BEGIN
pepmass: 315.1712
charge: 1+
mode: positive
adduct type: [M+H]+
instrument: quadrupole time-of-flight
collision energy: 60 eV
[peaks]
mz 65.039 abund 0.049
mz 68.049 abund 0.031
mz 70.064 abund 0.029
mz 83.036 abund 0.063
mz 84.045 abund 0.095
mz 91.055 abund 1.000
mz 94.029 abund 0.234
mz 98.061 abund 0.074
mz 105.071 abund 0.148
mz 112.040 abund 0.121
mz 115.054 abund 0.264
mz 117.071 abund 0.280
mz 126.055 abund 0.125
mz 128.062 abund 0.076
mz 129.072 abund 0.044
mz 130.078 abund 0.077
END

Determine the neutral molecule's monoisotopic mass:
314.1630
What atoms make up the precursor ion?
C18H23N2O3+
Can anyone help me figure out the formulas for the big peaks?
117.071 C9H9+; 115.054 C9H7+; 105.071 C8H9+; 94.029 C5H4NO+; 91.055 C7H7+
Note: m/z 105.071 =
C8H9+
Are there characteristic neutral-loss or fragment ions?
91.055 = benzyl/tropylium
Give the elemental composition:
C18H22N2O3
Groups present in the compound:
amide, methoxy, benzene ring, pyrrolidine
Structure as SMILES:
COc1cc(CCC(=O)N2CCC(Cc3ccccc3)C2)on1
